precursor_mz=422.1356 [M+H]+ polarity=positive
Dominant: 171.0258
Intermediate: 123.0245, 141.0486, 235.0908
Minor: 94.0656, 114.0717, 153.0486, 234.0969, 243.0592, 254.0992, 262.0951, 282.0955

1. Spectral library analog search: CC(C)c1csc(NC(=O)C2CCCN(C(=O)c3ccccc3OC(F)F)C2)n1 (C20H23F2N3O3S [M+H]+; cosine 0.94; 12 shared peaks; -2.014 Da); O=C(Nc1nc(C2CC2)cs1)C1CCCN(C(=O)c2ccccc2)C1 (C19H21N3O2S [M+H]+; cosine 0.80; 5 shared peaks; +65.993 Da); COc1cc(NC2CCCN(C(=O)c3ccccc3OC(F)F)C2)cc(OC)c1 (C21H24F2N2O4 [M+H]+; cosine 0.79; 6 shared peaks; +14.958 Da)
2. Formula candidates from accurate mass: C20H21F2N3O3S (+2.7 ppm), C13H22ClFN9O2P (-5.6 ppm), C10H22ClF6N7S (+7.9 ppm), C18H20F5N3OS (+8.5 ppm), C10H25ClFN9O2S2 (+9.0 ppm); 191 CHNOPSFCl formulas within 10 ppm
3. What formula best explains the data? C20H21F2N3O3S
4. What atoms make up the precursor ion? C20H22F2N3O3S+
5. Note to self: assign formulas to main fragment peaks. 254.0992 C13H14F2NO2+; 153.0486 C7H9N2S+; 141.0486 C6H9N2S+; 123.0245 C7H4FO+
6. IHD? 11
7. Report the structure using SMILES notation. O=C(Nc1nc(C2CC2)cs1)C1CCCN(C(=O)c2ccccc2OC(F)F)C1
8. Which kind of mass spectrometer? Bruker timsTOF Pro 2
9. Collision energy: 40 eV
10. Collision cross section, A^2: 186.4
